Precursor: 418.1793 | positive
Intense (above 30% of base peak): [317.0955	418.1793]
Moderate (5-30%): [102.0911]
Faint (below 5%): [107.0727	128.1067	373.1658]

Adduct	[M+H]+
Neutral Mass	417.1722
Formula	C21H27N3O4S
Fragments	317.0955 C16H17N2O3S+, 128.1067 C7H14NO+, 107.0727 C7H9N+, 102.0911 C5H12NO+
Smiles	CC1CN(CCNC(=O)c2cccc(S(=O)(=O)N(C)c3ccccc3)c2)CCO1
Instrument	Orbitrap ID-X
Collision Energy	NCE 20%
